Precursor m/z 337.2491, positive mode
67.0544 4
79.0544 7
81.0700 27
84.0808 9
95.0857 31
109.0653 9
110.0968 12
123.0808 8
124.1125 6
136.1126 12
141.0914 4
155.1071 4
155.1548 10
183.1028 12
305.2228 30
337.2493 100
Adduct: [M+H]+
Neutral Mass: 336.2413
Formula: C19H32N2O3
Precursor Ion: C19H33N2O3+
Groups: ester, amide, methoxy, tertiary amine, piperidine, pyrrolidine
Smiles: N1(C(=O)CC2(CC(=O)OC)CCCC2)CCC(N2CCCC2)CC1
Name: methyl 2-(1-{2-oxo-2-[4-(pyrrolidin-1-yl)piperidin-1-yl]ethyl}cyclopentyl)acetate
Instrument: Bruker timsTOF Pro 2
Collision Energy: stepped 20/40/60 eV
Ccs: 177.4
